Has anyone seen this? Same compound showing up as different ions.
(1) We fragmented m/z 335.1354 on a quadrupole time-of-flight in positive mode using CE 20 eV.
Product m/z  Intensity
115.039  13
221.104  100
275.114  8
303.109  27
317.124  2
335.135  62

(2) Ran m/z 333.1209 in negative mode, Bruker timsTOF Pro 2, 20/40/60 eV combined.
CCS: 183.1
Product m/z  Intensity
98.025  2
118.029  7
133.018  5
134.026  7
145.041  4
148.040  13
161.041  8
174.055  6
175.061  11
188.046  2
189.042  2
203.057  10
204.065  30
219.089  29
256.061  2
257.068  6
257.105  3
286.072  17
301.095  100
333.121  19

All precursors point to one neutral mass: 334.1281 from 335.1354 as [M+H]+; 334.1282 from 333.1209 as [M-H]-.
Formula: C15H18N4O5
Fragments: from the [M+H]+ precursor, 303.109 C14H15N4O4+, 275.114 C13H15N4O3+, 221.104 C10H13N4O2+, 115.039 C5H7O3+
Smiles: COC(=O)CCC(=O)Nc1nnc(-c2ccc(OC)cc2OC)[nH]1
